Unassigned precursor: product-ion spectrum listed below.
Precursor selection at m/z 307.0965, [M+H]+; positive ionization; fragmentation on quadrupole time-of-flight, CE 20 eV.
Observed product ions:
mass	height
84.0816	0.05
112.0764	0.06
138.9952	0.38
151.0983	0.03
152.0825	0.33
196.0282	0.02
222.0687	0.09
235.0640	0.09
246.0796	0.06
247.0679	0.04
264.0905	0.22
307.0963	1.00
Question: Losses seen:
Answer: CHNO (isocyanic acid) to 264.0905
Question: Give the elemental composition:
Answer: C14H15ClN4O2
Question: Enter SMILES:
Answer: Nc1nnc(C2CCCN(C(=O)c3cccc(Cl)c3)C2)o1
